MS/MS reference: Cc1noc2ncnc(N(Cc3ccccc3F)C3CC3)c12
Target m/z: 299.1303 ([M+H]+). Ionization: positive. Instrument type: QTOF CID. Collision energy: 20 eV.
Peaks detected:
109.045 100
122.060 3
149.071 4
162.064 3
163.065 4
164.083 2
189.078 2
190.086 7
256.125 3
258.105 8
271.100 32
299.131 85
